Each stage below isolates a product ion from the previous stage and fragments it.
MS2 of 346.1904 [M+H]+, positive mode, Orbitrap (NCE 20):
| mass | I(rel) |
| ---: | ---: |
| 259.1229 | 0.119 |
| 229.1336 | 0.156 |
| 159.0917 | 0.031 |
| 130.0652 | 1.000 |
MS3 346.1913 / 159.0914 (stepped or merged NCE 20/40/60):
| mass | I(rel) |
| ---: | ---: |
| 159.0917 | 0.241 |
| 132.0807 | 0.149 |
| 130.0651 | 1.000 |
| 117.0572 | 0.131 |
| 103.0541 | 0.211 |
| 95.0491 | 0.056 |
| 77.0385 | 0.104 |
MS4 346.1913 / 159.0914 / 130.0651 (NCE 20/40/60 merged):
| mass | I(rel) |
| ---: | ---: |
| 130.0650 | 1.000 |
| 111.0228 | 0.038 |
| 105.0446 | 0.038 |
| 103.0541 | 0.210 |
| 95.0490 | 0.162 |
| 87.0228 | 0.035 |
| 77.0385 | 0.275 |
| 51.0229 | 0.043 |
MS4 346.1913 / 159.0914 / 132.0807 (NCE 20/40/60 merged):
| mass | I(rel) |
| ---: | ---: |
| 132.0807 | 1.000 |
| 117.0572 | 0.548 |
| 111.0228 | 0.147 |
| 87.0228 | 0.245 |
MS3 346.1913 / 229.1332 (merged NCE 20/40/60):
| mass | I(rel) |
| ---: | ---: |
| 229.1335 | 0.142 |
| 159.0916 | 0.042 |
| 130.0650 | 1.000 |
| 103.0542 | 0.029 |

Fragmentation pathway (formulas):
C22H24N3O+, minus C12H13NO gives C10H11N2+, minus CH3N gives C9H8N+
C22H24N3O+, minus C12H13NO gives C10H11N2+, minus CHN gives C9H10N+
C22H24N3O+, minus C8H7N gives C14H17N2O+
FORMULA: C22H23N3O
SMILES: CCCC(=O)N(Cc1cccc2[nH]ccc12)Cc1cccc2[nH]ccc12
NAME: N,N-bis(1H-indol-4-ylmethyl)butanamide
